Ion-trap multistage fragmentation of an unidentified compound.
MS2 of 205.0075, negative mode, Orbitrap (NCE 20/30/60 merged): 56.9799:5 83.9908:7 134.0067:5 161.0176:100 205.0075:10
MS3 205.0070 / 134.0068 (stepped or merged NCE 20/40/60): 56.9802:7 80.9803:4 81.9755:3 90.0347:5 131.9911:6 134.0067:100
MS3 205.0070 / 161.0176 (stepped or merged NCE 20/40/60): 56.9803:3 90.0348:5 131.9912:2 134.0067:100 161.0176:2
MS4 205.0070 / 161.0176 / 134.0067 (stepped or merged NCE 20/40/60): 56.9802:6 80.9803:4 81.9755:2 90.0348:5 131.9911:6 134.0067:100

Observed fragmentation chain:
C9H5N2O2S-, minus CO2 gives C8H5N2S-, minus CHN gives C7H4NS-
ADDUCT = [M-H]-
FORMULA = C9H6N2O2S
SMILES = O=C(O)c1ccc(-c2cscn2)nc1
